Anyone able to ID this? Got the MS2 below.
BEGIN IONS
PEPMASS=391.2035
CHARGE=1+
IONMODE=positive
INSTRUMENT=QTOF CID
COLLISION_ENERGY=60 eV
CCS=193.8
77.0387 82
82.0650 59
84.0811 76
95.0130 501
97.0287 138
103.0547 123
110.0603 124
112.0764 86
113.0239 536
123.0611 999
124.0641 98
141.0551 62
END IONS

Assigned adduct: [M+H]+. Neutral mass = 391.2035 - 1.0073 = 390.1962 Da.
formula_candidates=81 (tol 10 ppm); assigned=C21H27FN2O4; error=+1.9 ppm; rdbe=9
The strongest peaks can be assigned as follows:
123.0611 C8H8F+, loss of C13H20N2O4
112.0764 C6H10NO+, loss of C15H18FNO3
110.0603 C6H8NO+, loss of C15H20FNO3
103.0547 C8H7+, loss of C13H21FN2O4
97.0287 C5H5O2+, loss of C16H23FN2O2
95.0130 C5H3O2+, loss of C16H25FN2O2
77.0387 C6H5+, loss of C15H23FN2O4; phenyl
Product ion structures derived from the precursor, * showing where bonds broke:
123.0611 *Cc1ccc(C)c(F)c1
103.0547 *Cc1ccc(C)c(*)c1
95.0130 *C(=O)C1(C(*)=O)CC1
Output: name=ethyl 1-(4-{[(3-fluoro-4-methylphenyl)methyl]carbamoyl}piperidine-1-carbonyl)cyclopropane-1-carboxylate; formula=C21H27FN2O4; smiles=CCOC(=O)C1(C(=O)N2CCC(C(=O)NCc3ccc(C)c(F)c3)CC2)CC1
